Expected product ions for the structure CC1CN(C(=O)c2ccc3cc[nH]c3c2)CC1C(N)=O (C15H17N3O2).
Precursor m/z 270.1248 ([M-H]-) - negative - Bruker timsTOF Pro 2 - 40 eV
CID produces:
strong (>30%): 115.0427 [C8H5N-] 116.0505 [C8H6N-] 171.0566 [C10H7N2O-] 227.1187 [C14H15N2O-]
medium (5-30%): 84.0454 [C4H6NO-] 127.0880 [C6H11N2O-] 144.0449 [C9H6NO-] 159.0563 [C9H7N2O-] 185.0702 [C11H9N2O-] 199.0873 [C12H11N2O-] 270.1252 [C15H16N3O2-]
weak (<5%): 141.0461 [C9H5N2-]
Ion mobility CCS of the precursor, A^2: 166.5
